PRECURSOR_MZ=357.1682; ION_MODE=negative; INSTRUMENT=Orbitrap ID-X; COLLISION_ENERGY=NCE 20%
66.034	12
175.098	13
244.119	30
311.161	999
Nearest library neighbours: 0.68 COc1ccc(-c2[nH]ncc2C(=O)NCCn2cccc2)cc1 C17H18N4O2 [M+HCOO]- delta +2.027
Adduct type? [M+HCOO]-
Candidate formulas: C16H20N6O (+0.4 ppm), C13H29O6P (-0.6 ppm), C15H30ClFOS (+3.2 ppm), C14H30FO2PS (+3.8 ppm); 16 CHNOPSFCl formulas within 5 ppm
What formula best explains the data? C16H20N6O
Which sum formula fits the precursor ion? C17H21N6O3-
Which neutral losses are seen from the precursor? CH2O2 (formic acid from the adduct) to 311.161
Which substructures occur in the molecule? amide; pyrazole
Tentative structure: Cc1nn(C)c(C)c1-c1cc(C(=O)NCCn2cccc2)[nH]n1
